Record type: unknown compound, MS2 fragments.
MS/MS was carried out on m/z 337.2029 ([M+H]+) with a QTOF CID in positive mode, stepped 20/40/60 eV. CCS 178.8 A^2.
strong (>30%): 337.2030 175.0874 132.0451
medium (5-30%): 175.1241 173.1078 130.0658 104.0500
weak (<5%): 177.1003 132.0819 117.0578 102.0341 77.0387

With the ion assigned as [M+H]+, the free molecule has mass 337.2029 - 1.0073 = 336.1956.
There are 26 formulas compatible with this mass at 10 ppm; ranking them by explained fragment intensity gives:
C17H25FN4O2 -1.6 ppm, 99%
C20H24N4O +1.8 ppm, 99%
C18H29N2O2P -3.1 ppm, 99%
Coverage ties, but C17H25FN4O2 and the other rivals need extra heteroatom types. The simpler C20H24N4O is right (+1.8 ppm; RDBE 11).
Interpreting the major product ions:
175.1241 C11H15N2+, loss of C9H10N2O
175.0874 C10H11N2O+, loss of C10H14N2
132.0451 C8H6NO+, loss of C12H19N3
130.0658 C9H8N+, loss of C11H17N3O
104.0500 C7H6N+, loss of C13H19N3O
What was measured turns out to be CN(Cc1nc2ccccc2o1)CC1CCN(C)C1c1cccnc1, i.e. C20H24N4O.
